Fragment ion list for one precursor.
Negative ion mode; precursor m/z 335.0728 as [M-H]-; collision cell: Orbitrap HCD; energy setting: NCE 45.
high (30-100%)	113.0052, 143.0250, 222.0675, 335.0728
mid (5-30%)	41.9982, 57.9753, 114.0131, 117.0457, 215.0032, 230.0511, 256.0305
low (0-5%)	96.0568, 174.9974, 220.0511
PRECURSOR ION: C16H11N6OS-
FORMULA: C16H12N6OS
RDBE: 14
GROUPS: amide; benzene ring; pyridine
SMILES: Cc1nnc2sc(-c3cccc(NC(=O)c4cccnc4)c3)nn12
